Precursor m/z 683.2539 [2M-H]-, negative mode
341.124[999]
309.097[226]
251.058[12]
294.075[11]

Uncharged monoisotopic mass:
342.1304
Proposed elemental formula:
C15H17F3N4O2
Does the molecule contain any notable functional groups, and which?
amide, methoxy, benzene ring, trifluoromethyl
Enter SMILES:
COC(C)(C)C(=O)Nc1cc(-c2n[nH]c(C)n2)cc(C(F)(F)F)c1
MS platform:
Bruker timsTOF Pro 2
Collision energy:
60 eV
CCS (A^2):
259.0
